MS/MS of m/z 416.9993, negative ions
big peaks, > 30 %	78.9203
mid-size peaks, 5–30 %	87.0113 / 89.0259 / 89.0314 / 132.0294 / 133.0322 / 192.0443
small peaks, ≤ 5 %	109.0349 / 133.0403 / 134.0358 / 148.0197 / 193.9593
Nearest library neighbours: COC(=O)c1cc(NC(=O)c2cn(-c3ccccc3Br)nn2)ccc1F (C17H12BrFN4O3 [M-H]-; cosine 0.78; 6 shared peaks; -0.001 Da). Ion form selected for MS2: [M-H]-. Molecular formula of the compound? C17H12BrFN4O3. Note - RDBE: 13. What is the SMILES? c1(NC(=O)c2cn(-c3cccc(Br)c3)nn2)ccc(F)c(C(=O)OC)c1. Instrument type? Bruker timsTOF Pro 2. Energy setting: 60 eV. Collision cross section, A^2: 195.7.
